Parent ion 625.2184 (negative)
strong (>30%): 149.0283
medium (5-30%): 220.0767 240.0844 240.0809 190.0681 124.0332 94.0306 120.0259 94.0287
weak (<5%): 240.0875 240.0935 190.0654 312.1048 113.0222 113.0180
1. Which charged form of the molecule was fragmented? [2M-H]-
2. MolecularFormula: C15H17F2NO4
3. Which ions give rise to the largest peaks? 240.0844 C12H12F2NO2-; 149.0283 C8H4FNO-; 120.0259 C7H3FN-
4. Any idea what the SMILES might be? O=C(O)CCN(Cc1cccc(F)c1F)C(=O)C1CCCO1
5. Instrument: Bruker timsTOF Pro 2
6. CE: 60 eV
7. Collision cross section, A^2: 239.7
